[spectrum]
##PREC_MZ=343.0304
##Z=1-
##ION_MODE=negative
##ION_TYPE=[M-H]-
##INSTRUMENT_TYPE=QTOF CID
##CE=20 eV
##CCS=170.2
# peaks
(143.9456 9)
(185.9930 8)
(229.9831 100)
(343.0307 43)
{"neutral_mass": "344.0372", "formula": "C13H17BrN2O4", "rdbe": "6", "smiles": "CC(C)n1cc(Br)cc1C(=O)N1CCOCC1C(=O)O", "name": "4-[4-bromo-1-(propan-2-yl)-1H-pyrrole-2-carbonyl]morpholine-3-carboxylic acid"}
